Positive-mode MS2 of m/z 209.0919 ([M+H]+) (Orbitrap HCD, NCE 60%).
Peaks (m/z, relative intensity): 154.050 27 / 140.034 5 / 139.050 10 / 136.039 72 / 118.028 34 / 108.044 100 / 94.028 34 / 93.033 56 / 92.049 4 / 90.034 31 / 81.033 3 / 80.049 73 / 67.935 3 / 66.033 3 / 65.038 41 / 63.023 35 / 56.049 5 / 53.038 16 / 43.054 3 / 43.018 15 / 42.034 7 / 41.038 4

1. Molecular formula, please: C10H12N2O3
2. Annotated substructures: carboxylic acid, amide, pyridine
3. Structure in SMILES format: Cc1nc(C(=O)N(C)C)ccc1C(=O)O
